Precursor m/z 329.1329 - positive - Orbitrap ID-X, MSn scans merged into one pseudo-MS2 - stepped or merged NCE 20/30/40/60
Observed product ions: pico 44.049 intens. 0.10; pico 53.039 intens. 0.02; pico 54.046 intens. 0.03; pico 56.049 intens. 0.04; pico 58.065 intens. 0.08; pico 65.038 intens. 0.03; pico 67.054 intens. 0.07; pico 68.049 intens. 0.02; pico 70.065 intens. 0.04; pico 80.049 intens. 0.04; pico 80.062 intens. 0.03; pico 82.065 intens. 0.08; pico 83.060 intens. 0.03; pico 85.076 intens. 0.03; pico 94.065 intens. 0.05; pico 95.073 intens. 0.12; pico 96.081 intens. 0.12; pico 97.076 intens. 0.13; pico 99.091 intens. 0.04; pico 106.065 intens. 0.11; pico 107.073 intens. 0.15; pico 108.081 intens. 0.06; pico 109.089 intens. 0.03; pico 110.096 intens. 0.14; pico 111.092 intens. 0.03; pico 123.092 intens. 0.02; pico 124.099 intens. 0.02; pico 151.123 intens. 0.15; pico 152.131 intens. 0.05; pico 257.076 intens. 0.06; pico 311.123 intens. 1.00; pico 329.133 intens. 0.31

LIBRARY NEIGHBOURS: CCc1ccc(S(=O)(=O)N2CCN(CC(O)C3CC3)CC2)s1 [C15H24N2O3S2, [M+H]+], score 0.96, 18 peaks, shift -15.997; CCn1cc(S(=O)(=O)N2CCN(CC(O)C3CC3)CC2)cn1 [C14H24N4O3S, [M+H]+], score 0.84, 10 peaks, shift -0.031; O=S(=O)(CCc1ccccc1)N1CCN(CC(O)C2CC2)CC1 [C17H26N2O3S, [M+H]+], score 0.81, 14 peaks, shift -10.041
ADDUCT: [M+H]+
FORMULA: C15H21FN2O3S
PRECURSOR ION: C15H22FN2O3S+
FRAGMENTS: 311.123 C15H20FN2O2S+; 151.123 C9H15N2+; 107.073 C7H9N+
SMILES: O=S(=O)(c1cccc(F)c1)N1CCN(CC(O)C2CC2)CC1
